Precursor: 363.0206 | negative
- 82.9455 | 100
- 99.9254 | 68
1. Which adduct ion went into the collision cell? [M-H]-
2. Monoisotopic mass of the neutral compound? 364.0279
3. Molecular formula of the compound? C12H20Cl4N2O2
4. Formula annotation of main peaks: 82.9455 CHCl2-
5. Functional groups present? amide; long alkyl chain
6. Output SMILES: O=C(NCCCCCCCCNC(=O)C(Cl)Cl)C(Cl)Cl
7. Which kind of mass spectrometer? Orbitrap ID-X
8. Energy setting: 60% (normalized)
